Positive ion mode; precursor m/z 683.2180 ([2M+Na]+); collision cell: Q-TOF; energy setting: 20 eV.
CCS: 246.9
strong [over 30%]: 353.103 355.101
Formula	C18H19ClN2O2
